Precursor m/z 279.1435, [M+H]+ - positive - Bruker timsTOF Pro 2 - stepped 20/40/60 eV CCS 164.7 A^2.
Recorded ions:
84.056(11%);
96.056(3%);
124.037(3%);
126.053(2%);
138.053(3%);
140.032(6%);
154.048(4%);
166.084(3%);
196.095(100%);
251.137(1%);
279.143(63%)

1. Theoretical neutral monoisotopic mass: 278.1354
2. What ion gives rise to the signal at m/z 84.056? C3H6N3+
3. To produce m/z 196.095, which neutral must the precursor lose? C3H5N3
4. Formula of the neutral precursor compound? C11H17F3N4O
5. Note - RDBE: 4
6. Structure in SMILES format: FC(F)(F)C1CN(Cc2cnnn2C)CC(C)(C)O1
7. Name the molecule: 2,2-dimethyl-4-[(1-methyl-1H-1,2,3-triazol-5-yl)methyl]-6-(trifluoromethyl)morpholine
